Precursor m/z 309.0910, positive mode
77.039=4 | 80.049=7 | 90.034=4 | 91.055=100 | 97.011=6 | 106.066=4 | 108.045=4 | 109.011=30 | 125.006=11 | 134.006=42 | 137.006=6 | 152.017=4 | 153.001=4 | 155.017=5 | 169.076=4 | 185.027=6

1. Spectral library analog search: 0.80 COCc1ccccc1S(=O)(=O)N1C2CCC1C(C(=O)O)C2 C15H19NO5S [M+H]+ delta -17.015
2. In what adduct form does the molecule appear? [M+H]+
3. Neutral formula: C14H16N2O4S
4. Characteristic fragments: 91.055 = benzyl/tropylium
5. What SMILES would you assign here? c1(S(=O)(=O)Nc2nocc2C2CC2)ccccc1COC
6. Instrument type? Bruker timsTOF Pro 2
7. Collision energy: 40 eV
8. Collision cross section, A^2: 162.0
